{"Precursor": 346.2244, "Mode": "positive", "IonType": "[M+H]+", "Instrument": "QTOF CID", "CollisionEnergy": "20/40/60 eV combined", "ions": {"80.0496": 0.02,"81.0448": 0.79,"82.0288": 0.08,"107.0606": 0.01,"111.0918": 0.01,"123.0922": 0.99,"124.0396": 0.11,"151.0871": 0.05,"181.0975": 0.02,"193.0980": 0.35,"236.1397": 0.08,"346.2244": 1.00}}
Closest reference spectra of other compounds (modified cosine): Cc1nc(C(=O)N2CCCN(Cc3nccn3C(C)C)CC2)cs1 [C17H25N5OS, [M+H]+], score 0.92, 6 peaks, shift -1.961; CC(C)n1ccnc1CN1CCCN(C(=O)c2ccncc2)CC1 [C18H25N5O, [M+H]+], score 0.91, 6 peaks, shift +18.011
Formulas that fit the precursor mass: C13H30F3N5S (-0.8 ppm), C18H27N5O2 (+1.9 ppm), C16H32N3O3P (-2.9 ppm), C15H28F5N3 (-9.3 ppm); 19 CHNOPSFCl formulas within 10 ppm
Composition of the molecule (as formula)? C18H27N5O2
Formula, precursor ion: C18H28N5O2+
Structure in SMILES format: Cc1noc(C)c1C(=O)N1CCCN(Cc2nccn2C(C)C)CC1
